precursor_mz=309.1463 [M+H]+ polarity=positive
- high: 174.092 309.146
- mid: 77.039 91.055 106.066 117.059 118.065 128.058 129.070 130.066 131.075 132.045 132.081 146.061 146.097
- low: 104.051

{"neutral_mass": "308.1386", "formula": "C16H16N6O", "fragments": "174.092 C11H12NO+, 146.061 C9H8NO+, 132.045 C8H6NO+", "diagnostic_ions": "91.055 = benzyl/tropylium; 77.039 = phenyl", "smiles": "O=C(Nc1cccc(CNc2ncnc3[nH]ncc23)c1)C1CC1", "name": "N-{3-[({1H-pyrazolo[3,4-d]pyrimidin-4-yl}amino)methyl]phenyl}cyclopropanecarboxamide", "instrument": "Bruker timsTOF Pro 2", "collision_energy": "20/40/60 eV combined", "ccs": "172.3"}
